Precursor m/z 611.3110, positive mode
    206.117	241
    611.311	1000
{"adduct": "[M+H]+", "neutral_mass": "610.3043", "candidate_formulas": "C37H42N2O6 (-0.9 ppm), C20H51N8O7PS2 (-3.7 ppm), C35H39FN6O3 (-5.0 ppm); 246 CHNOPSFCl formulas within 5 ppm", "formula": "C37H42N2O6", "fragments": "206.117 C12H16NO2+", "name": "Liensinine", "smiles": "CN1CCc2cc(OC)c(OC)cc2C1Cc1ccc(O)c(Oc2cc3c(cc2OC)CCN(C)C3Cc2ccc(O)cc2)c1", "reported_from": "Nelumbo nucifera", "instrument": "Orbitrap ID-X", "collision_energy": "NCE 20"}
